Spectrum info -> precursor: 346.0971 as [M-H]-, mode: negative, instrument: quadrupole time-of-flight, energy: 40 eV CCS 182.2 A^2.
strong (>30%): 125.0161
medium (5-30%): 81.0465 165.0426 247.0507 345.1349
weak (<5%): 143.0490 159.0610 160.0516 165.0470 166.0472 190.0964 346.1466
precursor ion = C17H17ClN3O3-
fragments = 165.0470 C10H10Cl-; 160.0516 C8H6N3O-; 125.0161 C7H6Cl-; 81.0465 C4H5N2-
formula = C17H18ClN3O3
smiles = C(C1CC1)N(Cc1ccccc1Cl)C(=O)c1c(C(=O)O)cnn1C
